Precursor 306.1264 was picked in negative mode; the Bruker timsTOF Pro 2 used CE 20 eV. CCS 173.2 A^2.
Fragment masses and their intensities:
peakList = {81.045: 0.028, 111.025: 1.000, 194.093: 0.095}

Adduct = [M-H]-
Formula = C15H18FN3O3
Smiles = Cc1cnn(CC(=O)NCC(O)COc2ccc(F)cc2)c1
